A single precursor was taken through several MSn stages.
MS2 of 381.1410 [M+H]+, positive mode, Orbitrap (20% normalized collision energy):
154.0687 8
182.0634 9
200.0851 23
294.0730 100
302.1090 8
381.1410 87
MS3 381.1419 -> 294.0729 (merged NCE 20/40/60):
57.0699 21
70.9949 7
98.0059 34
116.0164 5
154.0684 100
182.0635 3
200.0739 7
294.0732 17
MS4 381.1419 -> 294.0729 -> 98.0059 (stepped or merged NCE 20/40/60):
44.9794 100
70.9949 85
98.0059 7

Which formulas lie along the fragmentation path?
C17H25N4O2S2+ -(C4H9NO)-> C13H16N3OS2+ -(C9H12N2OS)-> C4H4NS+
Question: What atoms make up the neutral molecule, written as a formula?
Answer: C17H24N4O2S2
Question: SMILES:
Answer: CC(C)(C)c1nc(CC(=O)Nc2nc(CN3CCOCC3)cs2)cs1
